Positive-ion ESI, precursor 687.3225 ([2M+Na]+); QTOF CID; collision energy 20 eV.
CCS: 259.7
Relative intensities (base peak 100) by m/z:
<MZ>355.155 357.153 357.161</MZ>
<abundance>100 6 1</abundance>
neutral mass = 332.1671
formula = C17H24N4OS
